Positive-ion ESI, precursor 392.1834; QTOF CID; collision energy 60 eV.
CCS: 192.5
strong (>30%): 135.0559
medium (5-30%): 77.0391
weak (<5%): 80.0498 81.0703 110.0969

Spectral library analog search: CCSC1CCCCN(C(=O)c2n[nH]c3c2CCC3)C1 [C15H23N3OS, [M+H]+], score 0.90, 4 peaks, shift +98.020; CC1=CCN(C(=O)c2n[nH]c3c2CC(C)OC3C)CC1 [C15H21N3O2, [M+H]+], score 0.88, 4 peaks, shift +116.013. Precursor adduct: [M+H]+. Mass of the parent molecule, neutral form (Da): 391.1757. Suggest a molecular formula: C20H21N7O2. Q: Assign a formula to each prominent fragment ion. 135.0559 C7H7N2O+, 110.0969 C7H12N+. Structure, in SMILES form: O=C(c1n[nH]c2c1CCC2)N1CC2CCCC2(c2nc(-c3cnccn3)no2)C1.
